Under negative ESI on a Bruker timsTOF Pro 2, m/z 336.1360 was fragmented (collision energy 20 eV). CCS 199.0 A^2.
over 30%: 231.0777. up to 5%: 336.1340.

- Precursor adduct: [M-H]-
- Formula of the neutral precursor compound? C19H19N3O3
- Exercise: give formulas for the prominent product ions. 231.0777 C12H11N2O3-
- What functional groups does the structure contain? amide; lactam; benzene ring; pyridine
- 2D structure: O=C(Nc1cnc2c(c1)COCC2)C1CC(=O)N(c2ccccc2)C1
